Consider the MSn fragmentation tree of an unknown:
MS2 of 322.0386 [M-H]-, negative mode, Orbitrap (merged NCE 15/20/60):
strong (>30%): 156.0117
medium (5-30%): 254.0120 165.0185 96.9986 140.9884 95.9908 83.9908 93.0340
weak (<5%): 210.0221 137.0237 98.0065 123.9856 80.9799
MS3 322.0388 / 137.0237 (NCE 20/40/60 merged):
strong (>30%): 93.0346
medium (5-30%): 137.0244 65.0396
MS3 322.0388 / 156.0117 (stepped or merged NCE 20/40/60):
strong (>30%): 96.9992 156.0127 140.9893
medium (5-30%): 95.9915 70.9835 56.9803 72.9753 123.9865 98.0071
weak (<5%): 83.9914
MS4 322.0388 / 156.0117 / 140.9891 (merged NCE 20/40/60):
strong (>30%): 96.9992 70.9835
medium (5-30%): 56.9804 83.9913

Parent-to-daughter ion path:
C14H12NO6S-, minus C7H7NO3S gives C7H5O3-
C14H12NO6S-, minus C8H6O4 gives C6H6NO2S-, minus CH3 gives C5H3NO2S-
Proposed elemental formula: C14H13NO6S
Output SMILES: COC(=O)c1sccc1NC(=O)C1C2C=CC(O2)C1C(=O)O
Molecule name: 3-({[2-(methoxycarbonyl)-3-thienyl]amino}carbonyl)-7-oxabicyclo[2.2.1]hept-5-ene-2-carboxylic acid
